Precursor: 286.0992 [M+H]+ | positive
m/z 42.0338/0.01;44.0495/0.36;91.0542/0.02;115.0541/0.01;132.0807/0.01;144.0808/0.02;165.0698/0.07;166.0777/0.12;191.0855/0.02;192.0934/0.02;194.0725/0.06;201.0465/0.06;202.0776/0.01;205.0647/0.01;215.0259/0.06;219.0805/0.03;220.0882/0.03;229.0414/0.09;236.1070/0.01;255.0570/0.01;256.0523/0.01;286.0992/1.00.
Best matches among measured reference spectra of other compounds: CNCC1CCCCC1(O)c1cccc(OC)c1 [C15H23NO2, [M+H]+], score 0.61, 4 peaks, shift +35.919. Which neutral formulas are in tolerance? C17H16ClNO (-0.4 ppm), C7H19N5O3S2 (-3.5 ppm), C13H17FNO3P (-3.8 ppm); 16 CHNOPSFCl formulas within 5 ppm. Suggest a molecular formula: C17H16ClNO. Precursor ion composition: C17H17ClNO+. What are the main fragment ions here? 229.0414 C14H10ClO+; 166.0777 C13H10+; 44.0495 C2H6N+. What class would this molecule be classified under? Dibenzoxepines. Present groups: tertiary amine; benzene ring; pyrrolidine; aryl chloride. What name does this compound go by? Asenapine. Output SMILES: CN1CC2c3ccccc3Oc3ccc(Cl)cc3C2C1. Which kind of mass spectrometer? Orbitrap ID-X, MSn scans merged into one pseudo-MS2. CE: stepped or merged NCE 20/40/45/60.
